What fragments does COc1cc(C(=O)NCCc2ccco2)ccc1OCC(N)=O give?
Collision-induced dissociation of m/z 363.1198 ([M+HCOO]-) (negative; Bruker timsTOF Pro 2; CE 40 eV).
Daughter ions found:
125.0417 / 7, 163.0277 / 25, 163.0528 / 6, 178.0500 / 100, 244.0848 / 97, 245.0629 / 7, 245.0710 / 22, 259.1115 / 9, 260.0940 / 30
